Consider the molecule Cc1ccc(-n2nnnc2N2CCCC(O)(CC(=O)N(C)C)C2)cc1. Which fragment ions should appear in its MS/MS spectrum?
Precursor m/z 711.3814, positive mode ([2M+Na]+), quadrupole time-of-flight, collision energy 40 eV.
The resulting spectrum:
151.0609/0.07 <C6H7N4O+>
164.0685/0.08 <C7H11NNaO2+>
207.1110/0.09 <C9H16N2NaO2+>
252.1110/0.09
324.1686/0.03
339.1799/0.12
367.1857/1.00 <C17H24N6NaO2+>
